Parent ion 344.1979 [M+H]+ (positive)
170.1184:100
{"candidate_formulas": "C16H32ClF2NS (-1.7 ppm), C17H30NO4P (-1.8 ppm), C9H26FN9O2S (-2.3 ppm), C19H25N3O3 (+3.0 ppm), C14H31FNO5P (-5.1 ppm); 39 CHNOPSFCl formulas within 10 ppm", "formula": "C19H25N3O3", "precursor_ion": "C19H26N3O3+", "fragments": "170.1184 C9H16NO2+", "smiles": "CCc1ccc(-c2noc(CN3CCCC(CC(=O)O)CC3)n2)cc1", "instrument": "Bruker timsTOF Pro 2", "collision_energy": "20/40/60 eV combined", "ccs": "189.6"}
